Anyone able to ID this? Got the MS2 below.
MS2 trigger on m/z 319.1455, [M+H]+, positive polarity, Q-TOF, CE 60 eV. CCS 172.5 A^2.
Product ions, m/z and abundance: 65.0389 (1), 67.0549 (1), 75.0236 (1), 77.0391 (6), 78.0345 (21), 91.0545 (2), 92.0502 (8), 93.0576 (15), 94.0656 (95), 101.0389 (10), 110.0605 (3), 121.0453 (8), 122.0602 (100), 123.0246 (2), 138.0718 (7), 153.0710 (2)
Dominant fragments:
138.0718 C8H9FN+; 122.0602 C7H8NO+; 121.0453 C8H6F+; 101.0389 C8H5+; 94.0656 C6H8N+; 93.0576 C6H7N+; 77.0391 C6H5+
What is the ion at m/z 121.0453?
C8H6F+
Going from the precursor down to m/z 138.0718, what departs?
C9H11NO3
Elemental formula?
C17H19FN2O3
List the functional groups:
amide; methoxy; benzene ring; pyridine; aryl fluoride
Name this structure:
2-(2-fluorophenyl)-2-methoxy-N-[(6-methyl-2-oxo-1,2-dihydropyridin-3-yl)methyl]propanamide
Assigned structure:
COC(C)(C(=O)NCc1ccc(C)[nH]c1=O)c1ccccc1F
